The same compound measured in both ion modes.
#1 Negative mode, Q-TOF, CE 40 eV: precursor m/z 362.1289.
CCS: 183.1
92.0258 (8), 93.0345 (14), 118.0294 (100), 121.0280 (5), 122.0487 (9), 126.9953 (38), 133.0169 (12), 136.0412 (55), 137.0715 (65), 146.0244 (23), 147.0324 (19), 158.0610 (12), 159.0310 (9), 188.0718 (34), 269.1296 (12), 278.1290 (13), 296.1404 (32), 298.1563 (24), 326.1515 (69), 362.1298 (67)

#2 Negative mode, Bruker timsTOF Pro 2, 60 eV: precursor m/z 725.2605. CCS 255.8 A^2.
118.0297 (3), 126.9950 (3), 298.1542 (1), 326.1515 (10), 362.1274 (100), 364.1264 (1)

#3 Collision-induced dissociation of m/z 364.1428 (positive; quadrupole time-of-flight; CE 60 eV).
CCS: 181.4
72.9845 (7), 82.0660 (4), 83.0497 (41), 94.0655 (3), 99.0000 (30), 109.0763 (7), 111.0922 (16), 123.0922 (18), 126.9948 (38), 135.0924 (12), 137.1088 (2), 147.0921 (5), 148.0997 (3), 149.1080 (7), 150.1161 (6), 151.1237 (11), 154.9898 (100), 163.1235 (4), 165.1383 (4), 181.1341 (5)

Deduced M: 363.1362 from 362.1289 as [M-H]-, 363.1339 from 725.2605 as [2M-H]-, 363.1355 from 364.1428 as [M+H]+.
1. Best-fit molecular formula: C18H22ClN3O3
2. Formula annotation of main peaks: from the [M+H]+ precursor, 154.9898 C7H4ClO2+, 126.9948 C6H4ClO+, 123.0922 C7H11N2+, 99.0000 C5H4Cl+, 83.0497 C5H7O+
3. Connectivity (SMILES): Cc1nn(C)c(C)c1C1OCCC1CNC(=O)c1cc(O)ccc1Cl
4. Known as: rac-2-chloro-5-hydroxy-N-{[(2R,3S)-2-(1,3,5-trimethyl-1H-pyrazol-4-yl)oxolan-3-yl]methyl}benzamide
